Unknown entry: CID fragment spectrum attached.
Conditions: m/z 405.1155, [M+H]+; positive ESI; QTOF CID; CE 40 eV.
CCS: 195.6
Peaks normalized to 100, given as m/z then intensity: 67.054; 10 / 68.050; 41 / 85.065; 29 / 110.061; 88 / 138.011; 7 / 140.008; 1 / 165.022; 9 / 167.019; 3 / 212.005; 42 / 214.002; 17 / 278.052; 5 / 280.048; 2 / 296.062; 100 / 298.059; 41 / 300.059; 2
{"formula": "C19H21ClN4O2S", "smiles": "Cc1noc(C)c1CSc1nnc(-c2ccc(Cl)cc2)n1CC1CCCO1"}
